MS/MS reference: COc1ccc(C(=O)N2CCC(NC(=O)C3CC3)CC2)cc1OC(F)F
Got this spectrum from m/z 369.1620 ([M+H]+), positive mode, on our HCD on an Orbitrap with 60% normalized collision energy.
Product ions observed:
**DOMINANT** 201.0372 151.0397
**INTERMEDIATE** 95.0495 [C6H7O+] 110.0167 113.0402 97.0451 191.0526 123.0357
